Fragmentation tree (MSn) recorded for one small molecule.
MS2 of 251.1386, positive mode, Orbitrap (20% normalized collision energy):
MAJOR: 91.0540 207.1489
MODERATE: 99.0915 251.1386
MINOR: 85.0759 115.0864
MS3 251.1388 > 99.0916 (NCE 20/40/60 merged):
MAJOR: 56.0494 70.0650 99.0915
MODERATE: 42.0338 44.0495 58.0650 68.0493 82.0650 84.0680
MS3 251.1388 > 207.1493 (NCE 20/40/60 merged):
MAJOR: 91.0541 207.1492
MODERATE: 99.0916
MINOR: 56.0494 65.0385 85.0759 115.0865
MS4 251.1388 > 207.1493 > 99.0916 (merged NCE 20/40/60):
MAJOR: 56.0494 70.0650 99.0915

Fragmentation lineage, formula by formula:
C13H19N2O3+ -(C8H8O3)-> C5H11N2+
C13H19N2O3+ -(CO2)-> C12H19N2O+ -(C7H8O)-> C5H11N2+
Adduct: [M+H]+
Formula: C13H18N2O3
Smiles: O=C(OCc1ccccc1)N1CCNCC1CO
